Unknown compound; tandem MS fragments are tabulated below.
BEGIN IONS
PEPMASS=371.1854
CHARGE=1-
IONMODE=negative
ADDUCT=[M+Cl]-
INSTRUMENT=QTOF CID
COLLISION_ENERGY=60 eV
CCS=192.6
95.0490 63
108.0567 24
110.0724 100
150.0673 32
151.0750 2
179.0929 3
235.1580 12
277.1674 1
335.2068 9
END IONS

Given [M+Cl]-, one obtains M = 371.1854 - 34.9694 = 336.2160 Da.
Elemental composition C17H28N4O3 (-0.4 ppm, RDBE 6), picked from 18 formulas within 10 ppm.
Peak-by-peak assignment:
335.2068 C17H27N4O3-, loss of hydrogen chloride (ClH)
150.0673 C7H8N3O-, loss of C10H20ClNO2
110.0724 C5H8N3-, loss of C12H20ClNO3
108.0567 C5H6N3-, loss of C12H22ClNO3
95.0490 C6H7O-, loss of C11H21ClN4O2
Substructure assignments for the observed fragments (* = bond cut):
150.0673 *CC(=O)Nc1cc(C)nn1C
110.0724 *Nc1cc(C)nn1C
108.0567 *Nc1cc(C)nn1C
95.0490 *CC1(*)CCCOC1
Note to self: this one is C1OCCCC12CN(CC(=O)Nc1cc(C)nn1C)CC(C)(C)O2, C17H28N4O3.
